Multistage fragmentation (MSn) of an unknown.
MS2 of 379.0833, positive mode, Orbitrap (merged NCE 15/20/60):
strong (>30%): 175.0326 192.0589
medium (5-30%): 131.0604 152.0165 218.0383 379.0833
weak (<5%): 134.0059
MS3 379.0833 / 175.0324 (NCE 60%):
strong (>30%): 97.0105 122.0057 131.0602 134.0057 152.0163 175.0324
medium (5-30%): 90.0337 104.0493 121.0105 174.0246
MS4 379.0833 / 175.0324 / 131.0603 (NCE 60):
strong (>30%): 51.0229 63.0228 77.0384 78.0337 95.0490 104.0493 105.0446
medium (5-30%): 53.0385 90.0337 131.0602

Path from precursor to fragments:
C17H14F3N4OS+, minus C8H7F3N2O gives C9H7N2S+, minus CS gives C8H7N2+
- Precursor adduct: [M+H]+
- Anyone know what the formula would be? C17H13F3N4OS
- SMILES: c1(-c2ccsc2)nccnc1CNC(=O)Nc1ccc(C(F)(F)F)cc1
